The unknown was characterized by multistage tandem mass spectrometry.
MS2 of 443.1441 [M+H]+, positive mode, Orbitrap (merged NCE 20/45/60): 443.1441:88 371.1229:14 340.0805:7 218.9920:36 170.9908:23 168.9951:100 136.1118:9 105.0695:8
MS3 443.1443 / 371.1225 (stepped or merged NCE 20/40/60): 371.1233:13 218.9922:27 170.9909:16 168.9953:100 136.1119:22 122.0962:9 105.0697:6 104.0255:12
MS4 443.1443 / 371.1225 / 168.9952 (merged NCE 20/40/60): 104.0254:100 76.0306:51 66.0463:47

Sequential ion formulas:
C20H25F2N2O5S+, minus FH5O3 gives C20H20FN2O2S+
Question: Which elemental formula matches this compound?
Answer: C20H24F2N2O5S
Question: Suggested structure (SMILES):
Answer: FC(F)S(=O)(=O)c1ccccc1C(=O)N1C2CCC1CC1(C2)CN(C)C(=O)C(C)O1
